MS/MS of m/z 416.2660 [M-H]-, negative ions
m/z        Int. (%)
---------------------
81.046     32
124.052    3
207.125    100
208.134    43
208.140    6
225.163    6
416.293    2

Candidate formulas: C19H39ClF3N3O (-0.2 ppm), C22H35N5O3 (-1.7 ppm), C14H37ClFN9O2 (-2.4 ppm), C14H36FN7O6 (+5.2 ppm); 30 CHNOPSFCl formulas within 10 ppm. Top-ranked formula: C22H35N5O3. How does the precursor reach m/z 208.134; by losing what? C10H16N4O. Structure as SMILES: C1CN(C(=O)C(NC(=O)C2CCCCC2)C(C)C)CCC1NC(=O)c1cnn(C)c1. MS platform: Bruker timsTOF Pro 2. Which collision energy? 40 eV. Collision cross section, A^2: 198.4.
